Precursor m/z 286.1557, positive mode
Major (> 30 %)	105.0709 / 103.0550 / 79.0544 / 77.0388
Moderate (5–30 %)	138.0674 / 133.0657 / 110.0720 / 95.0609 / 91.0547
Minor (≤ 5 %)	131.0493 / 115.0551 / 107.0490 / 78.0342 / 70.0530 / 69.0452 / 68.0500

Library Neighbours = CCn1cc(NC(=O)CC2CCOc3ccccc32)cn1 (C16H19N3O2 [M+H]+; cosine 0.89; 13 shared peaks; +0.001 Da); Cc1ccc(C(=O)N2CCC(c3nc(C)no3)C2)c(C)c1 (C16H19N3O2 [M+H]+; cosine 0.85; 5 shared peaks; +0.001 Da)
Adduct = [M+H]+
Candidate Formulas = C16H19N3O2 (+2.4 ppm), C14H24NO3P (-3.4 ppm), C8H24ClN7S (-6.4 ppm), C12H25ClFNO3 (-8.0 ppm); 20 CHNOPSFCl formulas within 10 ppm
Formula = C16H19N3O2
Fragments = 105.0709 C8H9+, 79.0544 C6H7+, 77.0388 C6H5+
Groups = amide; benzene ring; pyrazole
Smiles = Cc1n[nH]c(C)c1NC(=O)CC1CCOc2ccccc21
Instrument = Bruker timsTOF Pro 2
Collision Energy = 60 eV
Ccs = 168.9
